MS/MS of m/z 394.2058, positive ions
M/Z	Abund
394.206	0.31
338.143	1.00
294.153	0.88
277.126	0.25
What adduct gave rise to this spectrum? [M+H]+. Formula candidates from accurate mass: C19H25F2N5O2 (+2.3 ppm), C15H32N5O3PS (+5.5 ppm), C18H33ClFN3OS (-8.1 ppm), C19H30F3NO2S (+9.1 ppm); 65 CHNOPSFCl formulas within 10 ppm. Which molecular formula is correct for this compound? C19H25F2N5O2. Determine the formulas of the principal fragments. 338.143 C15H18F2N5O2+, 294.153 C14H18F2N5+, 277.126 C14H15F2N4+. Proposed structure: CN1CCN(c2ncnc3cc(F)c(F)cc23)C(CNC(=O)OC(C)(C)C)C1. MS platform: Bruker timsTOF Pro 2. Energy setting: 20 eV. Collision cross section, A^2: 195.9.
